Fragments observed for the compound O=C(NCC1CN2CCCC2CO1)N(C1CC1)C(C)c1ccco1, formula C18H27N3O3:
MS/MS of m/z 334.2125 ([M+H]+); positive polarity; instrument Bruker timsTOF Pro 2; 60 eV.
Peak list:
(65.0390 6) = C5H5+; (67.0545 17) = C5H7+; (84.0808 7) = C5H10N+; (95.0494 100) = C6H7O+; (96.0807 8) = C6H10N+; (98.0966 9) = C6H12N+; (110.0960 3) = C7H12N+; (114.0914 10) = C6H12NO+; (122.0968 6) = C8H12N+; (138.0914 7) = C8H12NO+; (140.1068 14) = C8H14NO+; (183.1128 11) = C9H15N2O2+
